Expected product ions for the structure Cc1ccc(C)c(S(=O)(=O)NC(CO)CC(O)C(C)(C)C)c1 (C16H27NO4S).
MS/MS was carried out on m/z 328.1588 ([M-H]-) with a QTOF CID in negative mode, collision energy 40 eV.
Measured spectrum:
LARGE (>30%):
184.0436
MEDIUM (5-30%):
169.0332; 120.0818; 224.0756
SMALL (<5%):
105.0714; 328.1593; 79.9825
Ion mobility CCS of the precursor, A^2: 177.9
